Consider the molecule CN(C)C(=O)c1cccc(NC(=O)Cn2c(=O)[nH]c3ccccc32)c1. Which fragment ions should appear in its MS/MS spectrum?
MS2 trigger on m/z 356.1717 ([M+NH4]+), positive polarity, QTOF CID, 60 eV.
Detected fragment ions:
68.0503:34 70.0661:32 77.0394:41[C6H5+] 83.0612:43 97.0768:21 102.0343:21[C7H4N+] 104.0502:36[C7H6N+] 111.0924:47 112.1000:16 113.1082:16 132.0448:100[C8H6NO+] 160.0403:20[C9H6NO2+]
